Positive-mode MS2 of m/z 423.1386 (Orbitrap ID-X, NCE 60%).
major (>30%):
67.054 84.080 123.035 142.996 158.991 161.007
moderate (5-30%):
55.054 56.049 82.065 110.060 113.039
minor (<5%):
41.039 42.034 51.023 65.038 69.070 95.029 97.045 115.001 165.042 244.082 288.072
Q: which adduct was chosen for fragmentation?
[M+H]+
Formula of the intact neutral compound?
C20H23FN2O5S
Key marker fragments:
84.080 = tetrahydropyridinium (piperidine type)
Groups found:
sulfone, methoxy, urea, benzene ring, piperidine, aryl fluoride
SMILES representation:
COc1cccc(NC(=O)N2CCC(S(=O)(=O)c3ccc(F)cc3)CC2)c1OC
